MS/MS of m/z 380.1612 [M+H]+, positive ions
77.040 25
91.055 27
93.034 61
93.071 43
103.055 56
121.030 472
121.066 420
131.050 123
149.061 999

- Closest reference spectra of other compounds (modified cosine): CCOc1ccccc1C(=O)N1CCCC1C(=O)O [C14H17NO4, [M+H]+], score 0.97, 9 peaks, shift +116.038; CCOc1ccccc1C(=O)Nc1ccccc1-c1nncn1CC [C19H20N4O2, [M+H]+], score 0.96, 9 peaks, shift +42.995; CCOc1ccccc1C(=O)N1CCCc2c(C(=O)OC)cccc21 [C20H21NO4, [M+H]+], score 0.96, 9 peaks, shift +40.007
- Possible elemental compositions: C14H21N9O2S (+0.1 ppm), C21H21N3O4 (+1.9 ppm), C19H23F2N3OS (+2.5 ppm); 93 CHNOPSFCl formulas within 10 ppm
- Molecular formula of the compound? C21H21N3O4
- Exercise: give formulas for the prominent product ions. 149.061 C9H9O2+, 131.050 C9H7O+, 121.066 C8H9O+, 121.030 C7H5O2+, 93.034 C6H5O+
- Can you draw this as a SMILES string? c1cccc(OCC)c1C(=O)N1CCOCC1c1nc(-c2ccccc2)no1
- Which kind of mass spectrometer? Bruker timsTOF Pro 2
- Collision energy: 20/40/60 eV combined
- Collision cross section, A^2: 191.2
